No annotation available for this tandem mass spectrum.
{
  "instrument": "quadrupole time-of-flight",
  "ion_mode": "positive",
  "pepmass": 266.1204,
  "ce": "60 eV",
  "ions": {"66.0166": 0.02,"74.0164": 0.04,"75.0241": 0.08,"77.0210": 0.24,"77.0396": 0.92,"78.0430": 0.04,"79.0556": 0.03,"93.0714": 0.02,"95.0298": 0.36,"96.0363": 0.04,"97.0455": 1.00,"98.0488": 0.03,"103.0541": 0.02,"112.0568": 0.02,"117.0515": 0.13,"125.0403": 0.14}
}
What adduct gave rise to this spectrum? [M+H]+. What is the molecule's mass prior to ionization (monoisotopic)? 265.1126. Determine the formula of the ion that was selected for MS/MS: C11H18F2NO4+. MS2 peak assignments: 125.0403 C7H6FO+, 95.0298 C3H5F2O+, 77.0210 C3H3F2+. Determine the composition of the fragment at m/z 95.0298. C3H5F2O+. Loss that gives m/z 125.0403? C4H12FNO3. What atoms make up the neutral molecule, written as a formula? C11H17F2NO4. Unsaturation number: 3. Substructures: ester, amide, alcohol, methoxy. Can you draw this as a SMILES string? COC(=O)C(C)NC(=O)C(F)(F)C1(O)CCCC1.
